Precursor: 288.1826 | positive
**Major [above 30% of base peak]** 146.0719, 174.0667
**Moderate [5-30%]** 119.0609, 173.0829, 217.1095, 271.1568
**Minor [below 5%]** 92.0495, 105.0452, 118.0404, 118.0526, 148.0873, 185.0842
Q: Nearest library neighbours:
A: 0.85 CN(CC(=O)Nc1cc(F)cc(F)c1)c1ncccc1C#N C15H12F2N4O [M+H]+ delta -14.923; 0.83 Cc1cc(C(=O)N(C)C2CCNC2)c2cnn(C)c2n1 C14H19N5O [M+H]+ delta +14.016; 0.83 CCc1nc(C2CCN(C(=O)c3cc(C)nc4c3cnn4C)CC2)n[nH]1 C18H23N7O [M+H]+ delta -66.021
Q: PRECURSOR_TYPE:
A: [M+H]+
Q: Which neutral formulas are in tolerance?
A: C7H23ClFN9 (+1.5 ppm), C15H21N5O (+2.5 ppm), C14H26ClN3O (-3.9 ppm), C14H25NO5 (+7.1 ppm); 10 CHNOPSFCl formulas within 10 ppm
Q: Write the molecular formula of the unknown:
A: C15H21N5O
Q: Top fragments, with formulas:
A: 217.1095 C11H13N4O+, 174.0667 C9H8N3O+, 146.0719 C8H8N3+
Q: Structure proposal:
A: Cc1cc(C(=O)N2CCNC(C)(C)C2)c2cnn(C)c2n1
Q: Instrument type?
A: Bruker timsTOF Pro 2
Q: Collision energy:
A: 40 eV
Q: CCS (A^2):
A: 177.3
